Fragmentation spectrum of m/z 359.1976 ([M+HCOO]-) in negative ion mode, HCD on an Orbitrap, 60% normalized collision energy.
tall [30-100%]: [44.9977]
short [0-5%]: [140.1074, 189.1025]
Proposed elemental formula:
C19H26N2O2
Key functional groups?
amide, lactam, benzene ring
Tentative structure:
O=C(CC1CCCCC1)NCC1CC(=O)N(c2ccccc2)C1
